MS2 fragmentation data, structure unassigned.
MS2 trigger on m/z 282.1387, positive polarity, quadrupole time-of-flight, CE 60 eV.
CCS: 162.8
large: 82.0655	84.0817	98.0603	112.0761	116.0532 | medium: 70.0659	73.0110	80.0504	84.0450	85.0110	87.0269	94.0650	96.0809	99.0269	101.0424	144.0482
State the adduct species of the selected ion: [M+H]+
Best-fit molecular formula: C12H19N5OS
What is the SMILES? O=C1NCCCCC1Sc1nnnn1C1CCCC1
Identified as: 3-[(1-cyclopentyl-1H-1,2,3,4-tetrazol-5-yl)sulfanyl]azepan-2-one
